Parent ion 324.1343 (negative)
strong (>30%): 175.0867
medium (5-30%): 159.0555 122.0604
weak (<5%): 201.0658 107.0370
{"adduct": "[M-H]-", "candidate_formulas": "C12H20N7O2P (-0.1 ppm), C18H19N3O3 (-3.3 ppm), C8H20ClF4N7 (+3.4 ppm), C9H21FN7O3P (-3.6 ppm), C10H21ClFN7O2 (-4.2 ppm); 20 CHNOPSFCl formulas within 5 ppm", "formula": "C18H19N3O3", "fragments": "201.0658 C11H9N2O2-, 175.0867 C10H11N2O-, 159.0555 C9H7N2O-, 122.0604 C7H8NO-, 107.0370 C6H5NO-", "smiles": "COc1ccc(NC(=O)Nc2ccc3c(c2)CCN3C(C)=O)cc1", "instrument": "Orbitrap ID-X", "collision_energy": "NCE 20%"}
